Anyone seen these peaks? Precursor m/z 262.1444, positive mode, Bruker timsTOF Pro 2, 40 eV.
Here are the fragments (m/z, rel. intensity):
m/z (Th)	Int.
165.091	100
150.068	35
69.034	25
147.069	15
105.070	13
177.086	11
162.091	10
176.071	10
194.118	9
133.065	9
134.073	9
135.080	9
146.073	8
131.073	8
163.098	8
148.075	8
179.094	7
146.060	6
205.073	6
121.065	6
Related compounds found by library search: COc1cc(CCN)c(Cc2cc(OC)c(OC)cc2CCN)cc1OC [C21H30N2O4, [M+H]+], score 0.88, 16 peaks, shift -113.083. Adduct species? [M+H]+. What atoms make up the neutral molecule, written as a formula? C15H19NO3. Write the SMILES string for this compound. COc1cc2c(cc1OC)CN(C(=O)C1CC1)CC2.
